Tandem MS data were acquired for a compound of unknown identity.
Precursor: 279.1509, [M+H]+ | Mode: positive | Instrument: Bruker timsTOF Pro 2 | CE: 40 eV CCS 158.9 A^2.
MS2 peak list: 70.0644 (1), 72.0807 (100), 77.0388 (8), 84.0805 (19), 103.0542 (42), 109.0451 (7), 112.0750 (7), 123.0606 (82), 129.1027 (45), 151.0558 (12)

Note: [M+H]+ assumed; M = 279.1509 - 1.0073 = 278.1436 Da.
Even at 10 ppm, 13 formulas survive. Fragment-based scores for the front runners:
C8H19FN8S -0.4 ppm, 69%
C15H19FN2O2 +2.0 ppm, 97%
C18H18N2O +6.1 ppm, 66%
C8H16F2N8O +7.6 ppm, 87%
With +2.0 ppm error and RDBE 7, C15H19FN2O2 fits the fragments better than the alternatives.
Taking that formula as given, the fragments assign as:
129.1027 C6H13N2O+, loss of C9H7FO
123.0606 C8H8F+, loss of C7H12N2O2
103.0542 C8H7+, loss of C7H13FN2O2
84.0805 C5H10N+, loss of C10H10FNO2
72.0807 C4H10N+, loss of C11H10FNO2
Fragments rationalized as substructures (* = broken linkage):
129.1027 *NCC(=O)N1CCCC1
123.0606 *CCc1cccc(F)c1
103.0542 *CCc1cccc(*)c1
72.0807 *N1CCCC1
The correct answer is 3-(3-fluorophenyl)-N-[2-oxo-2-(pyrrolidin-1-yl)ethyl]propanamide, C15H19FN2O2, SMILES O=C(CNC(=O)CCc1cccc(F)c1)N1CCCC1.
